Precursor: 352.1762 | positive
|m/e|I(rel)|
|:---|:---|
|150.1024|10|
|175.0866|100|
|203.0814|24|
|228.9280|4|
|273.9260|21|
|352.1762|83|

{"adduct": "[M+H]+", "candidate_formulas": "C14H22ClN9 (+0.7 ppm), C15H26FNO7 (-1.2 ppm), C19H21N5O2 (-1.7 ppm), C18H25NO6 (+2.1 ppm); 20 CHNOPSFCl formulas within 5 ppm", "formula": "C19H21N5O2", "smiles": "CCn1c(=O)n(CC(=O)Nc2cnc(CC3CC3)nc2)c2ccccc21", "instrument": "Orbitrap ID-X", "collision_energy": "NCE 20"}
